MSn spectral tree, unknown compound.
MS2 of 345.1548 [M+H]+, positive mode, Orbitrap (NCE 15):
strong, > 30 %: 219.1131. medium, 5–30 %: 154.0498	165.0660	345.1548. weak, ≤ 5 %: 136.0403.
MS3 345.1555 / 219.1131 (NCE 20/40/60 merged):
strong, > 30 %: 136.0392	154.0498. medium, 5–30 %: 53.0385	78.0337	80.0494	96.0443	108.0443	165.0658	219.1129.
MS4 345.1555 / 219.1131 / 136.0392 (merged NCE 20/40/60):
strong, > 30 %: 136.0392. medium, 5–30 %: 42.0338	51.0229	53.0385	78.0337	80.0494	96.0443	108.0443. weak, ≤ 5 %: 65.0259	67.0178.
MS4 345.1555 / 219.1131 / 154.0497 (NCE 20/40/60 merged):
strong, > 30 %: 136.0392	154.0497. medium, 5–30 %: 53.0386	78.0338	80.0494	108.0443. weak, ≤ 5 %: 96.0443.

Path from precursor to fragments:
C17H21N4O4+, minus C5H6N2O2 gives C12H15N2O2+, minus C5H9N gives C7H6NO2+
1. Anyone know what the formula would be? C17H20N4O4
2. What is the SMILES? COc1nccnc1OC1CCCN(C(=O)c2cccn(C)c2=O)C1
